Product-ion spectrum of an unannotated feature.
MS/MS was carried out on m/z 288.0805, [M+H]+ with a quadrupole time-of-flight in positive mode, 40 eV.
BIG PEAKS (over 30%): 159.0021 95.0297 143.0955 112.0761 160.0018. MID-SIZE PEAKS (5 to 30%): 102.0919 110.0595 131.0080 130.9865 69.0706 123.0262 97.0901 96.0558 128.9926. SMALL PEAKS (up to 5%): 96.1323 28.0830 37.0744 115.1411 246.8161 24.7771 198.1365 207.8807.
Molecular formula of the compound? C13H15ClFNO3
Please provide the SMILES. CC1(CO)CN(C(=O)COc2ccc(F)c(Cl)c2)C1
